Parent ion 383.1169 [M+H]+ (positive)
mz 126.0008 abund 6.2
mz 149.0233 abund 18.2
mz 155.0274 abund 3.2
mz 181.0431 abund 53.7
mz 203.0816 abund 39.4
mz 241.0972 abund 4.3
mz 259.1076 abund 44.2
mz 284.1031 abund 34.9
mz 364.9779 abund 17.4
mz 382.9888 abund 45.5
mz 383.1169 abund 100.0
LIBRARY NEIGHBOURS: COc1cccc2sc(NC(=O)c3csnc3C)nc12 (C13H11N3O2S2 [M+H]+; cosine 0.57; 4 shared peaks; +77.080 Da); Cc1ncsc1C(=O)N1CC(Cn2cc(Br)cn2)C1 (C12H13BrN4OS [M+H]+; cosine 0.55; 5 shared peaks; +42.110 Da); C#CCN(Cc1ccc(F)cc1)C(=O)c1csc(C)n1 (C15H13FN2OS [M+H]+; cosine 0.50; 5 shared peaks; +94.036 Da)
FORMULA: C19H18N4O3S
FRAGMENTS: 284.1031 C15H14N3O3+; 241.0972 C14H13N2O2+; 203.0816 C11H11N2O2+; 181.0431 C8H9N2OS+; 126.0008 C5H4NOS+
INSTRUMENT: Orbitrap ID-X
COLLISION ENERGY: NCE 20
